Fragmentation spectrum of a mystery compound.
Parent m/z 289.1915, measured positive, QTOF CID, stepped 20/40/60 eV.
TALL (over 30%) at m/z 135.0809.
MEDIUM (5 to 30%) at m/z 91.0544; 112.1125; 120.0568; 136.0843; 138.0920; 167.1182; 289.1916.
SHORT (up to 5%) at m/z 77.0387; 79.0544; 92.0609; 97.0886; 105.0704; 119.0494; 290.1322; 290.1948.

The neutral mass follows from [M+H-H2O]+ as 289.1915 + 17.0033 = 306.1948 Da.
Mass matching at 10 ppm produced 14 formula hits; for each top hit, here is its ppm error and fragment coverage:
C17H26N2O3 +1.5 ppm, 88%
C12H27ClN6O +4.2 ppm, 68%
C11H27N6O2P +4.8 ppm, 87%
C10H23FN8O2 +6.5 ppm, 87%
Coverage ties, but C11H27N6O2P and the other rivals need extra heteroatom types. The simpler C17H26N2O3 is right (+1.5 ppm; RDBE 6).
Sub-formulas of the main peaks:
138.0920 C8H12NO+, loss of C9H13NO
135.0809 C9H11O+, loss of C8H14N2O
120.0568 C8H8O+, loss of C9H17N2O
112.1125 C7H14N+, loss of C10H11NO2
91.0544 C7H7+, loss of C10H18N2O2; benzyl/tropylium
Final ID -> COc1ccc(CNC(=O)N2CCCC2C(C)(C)O)cc1C | C17H26N2O3
